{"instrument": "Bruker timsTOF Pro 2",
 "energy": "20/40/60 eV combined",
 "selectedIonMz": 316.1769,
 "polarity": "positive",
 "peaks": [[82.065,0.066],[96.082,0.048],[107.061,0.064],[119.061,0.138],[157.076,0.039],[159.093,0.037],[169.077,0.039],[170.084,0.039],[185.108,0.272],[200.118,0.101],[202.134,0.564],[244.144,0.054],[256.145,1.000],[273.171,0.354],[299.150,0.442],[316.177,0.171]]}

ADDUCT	[M+H]+
FRAGMENTS	299.150 C16H19N4O2+, 256.145 C15H18N3O+, 202.134 C12H16N3+
NEUTRAL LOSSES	H3N (ammonia) to 299.150
FORMULA	C16H21N5O2
RDBE	9
SMILES	NC(=O)NCCC(=O)N1CCC(c2nc3ccccc3[nH]2)CC1
